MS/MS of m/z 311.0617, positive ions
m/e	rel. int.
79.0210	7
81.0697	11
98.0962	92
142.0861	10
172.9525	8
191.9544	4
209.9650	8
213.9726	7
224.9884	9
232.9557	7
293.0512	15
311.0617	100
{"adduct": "[M+H]+", "candidate_formulas": "C14H15ClN2O2S (+0.5 ppm), C10H5F3N8O (+1.9 ppm), C10H14O11 (+2.6 ppm); 42 CHNOPSFCl formulas within 5 ppm", "formula": "C14H15ClN2O2S", "fragments": "293.0512 C14H14ClN2OS+; 224.9884 C9H6ClN2OS+; 209.9650 C8H3ClN2OS+; 191.9544 C8HClN2S+; 142.0861 C7H12NO2+; 98.0962 C6H12N+; 81.0697 C6H9+", "name": "[1-(5-chloro-1,3-benzothiazole-2-carbonyl)piperidin-4-yl]methanol", "smiles": "O=C(c1nc2cc(Cl)ccc2s1)N1CCC(CO)CC1", "instrument": "Orbitrap ID-X", "collision_energy": "NCE 20%"}
